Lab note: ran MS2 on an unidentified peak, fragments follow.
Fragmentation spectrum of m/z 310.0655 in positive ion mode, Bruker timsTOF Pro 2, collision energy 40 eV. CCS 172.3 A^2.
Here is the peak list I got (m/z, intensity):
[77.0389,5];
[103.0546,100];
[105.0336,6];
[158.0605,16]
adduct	[M+H]+
formula	C16H11N3O2S
smiles	c1(Cn2cnc3ccsc3c2=O)ncc(-c2ccccc2)o1
name	3-[(5-phenyl-1,3-oxazol-2-yl)methyl]-3H,4H-thieno[3,2-d]pyrimidin-4-one
